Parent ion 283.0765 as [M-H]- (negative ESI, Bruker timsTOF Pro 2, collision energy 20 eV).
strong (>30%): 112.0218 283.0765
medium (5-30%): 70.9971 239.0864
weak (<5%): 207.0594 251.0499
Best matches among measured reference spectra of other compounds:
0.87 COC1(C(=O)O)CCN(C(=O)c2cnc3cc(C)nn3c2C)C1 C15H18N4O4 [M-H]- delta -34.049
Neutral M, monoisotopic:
284.0831
Which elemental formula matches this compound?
C12H16N2O4S
Does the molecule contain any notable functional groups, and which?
carboxylic acid, amide, methoxy, pyrrolidine, thiazole
Annotation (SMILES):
COC1(C(=O)O)CCN(C(=O)c2sc(C)nc2C)C1
Which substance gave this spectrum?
1-(2,4-dimethyl-1,3-thiazole-5-carbonyl)-3-methoxypyrrolidine-3-carboxylic acid
